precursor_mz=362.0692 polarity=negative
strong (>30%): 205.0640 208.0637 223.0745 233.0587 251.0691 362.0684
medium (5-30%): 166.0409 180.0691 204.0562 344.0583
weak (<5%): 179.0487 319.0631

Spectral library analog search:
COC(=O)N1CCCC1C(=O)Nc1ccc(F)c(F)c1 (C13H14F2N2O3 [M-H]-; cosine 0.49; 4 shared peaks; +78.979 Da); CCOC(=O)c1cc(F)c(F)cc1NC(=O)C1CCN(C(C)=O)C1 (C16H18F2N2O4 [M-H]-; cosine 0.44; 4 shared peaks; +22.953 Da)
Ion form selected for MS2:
[M-H]-
Neutral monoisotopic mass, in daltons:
363.0775
Formulas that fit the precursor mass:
C20H14ClN3O2 (-2.7 ppm), C11H16F3NO9 (-3.4 ppm), C15H16F3NO4S (+3.5 ppm); 57 CHNOPSFCl formulas within 5 ppm
Based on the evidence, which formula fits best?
C20H14ClN3O2
For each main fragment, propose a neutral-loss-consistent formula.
344.0583 C20H11ClN3O-; 251.0691 C14H9N3O2-; 223.0745 C13H9N3O-; 205.0640 C13H7N3-; 204.0562 C13H6N3-; 180.0691 C12H8N2-
Double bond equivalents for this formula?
15
Is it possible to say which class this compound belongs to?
Phenylbenzimidazoles
Functional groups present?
amide; benzene ring; imidazole; aryl chloride
Inferred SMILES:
NC(=O)c1ccc2nc(-c3ccc(Oc4ccc(Cl)cc4)cc3)[nH]c2c1
Instrument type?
Orbitrap ID-X, MSn scans merged into one pseudo-MS2
Collision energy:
stepped or merged NCE 20/40/60
